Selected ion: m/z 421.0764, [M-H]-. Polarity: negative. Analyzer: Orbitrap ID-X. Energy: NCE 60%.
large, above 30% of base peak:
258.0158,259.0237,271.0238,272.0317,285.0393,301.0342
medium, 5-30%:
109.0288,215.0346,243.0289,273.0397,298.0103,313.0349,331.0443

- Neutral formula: C19H18O11
- Assigned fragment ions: 272.0317 C14H8O6-; 271.0238 C14H7O6-; 258.0158 C13H6O6-
- The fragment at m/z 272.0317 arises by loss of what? C5H9O5
- Identified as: Mangiferin
- Assigned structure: O=c1c2cc(O)c(O)cc2oc2cc(O)c(C3OC(CO)C(O)C(O)C3O)c(O)c12
- Taxa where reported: Mangifera indica, Salacia reticulata, Hypericum sampsonii, Hypericum perforatum and 94 more
